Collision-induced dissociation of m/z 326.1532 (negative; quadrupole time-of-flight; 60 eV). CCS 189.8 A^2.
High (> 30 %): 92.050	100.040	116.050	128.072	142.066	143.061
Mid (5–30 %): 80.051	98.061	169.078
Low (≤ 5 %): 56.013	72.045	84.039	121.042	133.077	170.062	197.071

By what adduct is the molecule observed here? [M-H]-. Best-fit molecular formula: C18H21N3O3. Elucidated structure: n1cc(CCC(=O)N(CC(=O)O)C2CCC2)cn1-c1ccccc1.
